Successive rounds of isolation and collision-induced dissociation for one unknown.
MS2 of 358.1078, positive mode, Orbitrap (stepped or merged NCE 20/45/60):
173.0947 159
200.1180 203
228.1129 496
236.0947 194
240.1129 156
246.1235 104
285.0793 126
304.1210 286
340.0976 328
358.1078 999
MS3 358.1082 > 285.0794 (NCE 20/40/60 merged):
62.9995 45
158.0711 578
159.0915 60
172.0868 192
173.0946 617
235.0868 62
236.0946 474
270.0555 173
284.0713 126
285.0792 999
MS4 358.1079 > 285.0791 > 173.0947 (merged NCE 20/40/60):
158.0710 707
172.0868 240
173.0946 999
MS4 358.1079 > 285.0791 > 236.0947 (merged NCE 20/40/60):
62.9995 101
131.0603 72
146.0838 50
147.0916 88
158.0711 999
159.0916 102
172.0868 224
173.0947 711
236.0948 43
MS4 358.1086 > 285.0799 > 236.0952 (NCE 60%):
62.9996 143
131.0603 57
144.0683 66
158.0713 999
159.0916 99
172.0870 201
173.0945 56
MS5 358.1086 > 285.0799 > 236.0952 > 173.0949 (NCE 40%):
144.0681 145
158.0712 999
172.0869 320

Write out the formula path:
C16H22Cl2N3O2+ -(ClH8NO)-> C16H14ClN2O+
{"adduct": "[M+H]+", "formula": "C16H21Cl2N3O2", "smiles": "Cn1c(CCCC(=O)O)nc2cc(N(CCCl)CCCl)ccc21", "name": "Bendamustine"}
